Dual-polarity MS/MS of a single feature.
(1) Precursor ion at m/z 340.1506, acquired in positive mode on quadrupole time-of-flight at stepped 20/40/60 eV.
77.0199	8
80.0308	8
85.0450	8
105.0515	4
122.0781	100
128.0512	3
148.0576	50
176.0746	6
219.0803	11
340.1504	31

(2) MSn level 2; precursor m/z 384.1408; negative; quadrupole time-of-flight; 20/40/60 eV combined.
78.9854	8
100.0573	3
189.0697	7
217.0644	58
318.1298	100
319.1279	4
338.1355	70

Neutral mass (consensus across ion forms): 339.1433 from 340.1506 as [M+H]+, 339.1426 from 384.1408 as [M+HCOO]-
formula	C13H23F2N3O3S
fragments	from the [M+HCOO]- precursor, 338.1355 C13H22F2N3O3S-, 318.1298 C13H21FN3O3S-, 78.9854 CH3O2S-
smiles	C(=O)(NCC1CCN(S(C)(=O)=O)CC1)N1CCCC1C(F)F
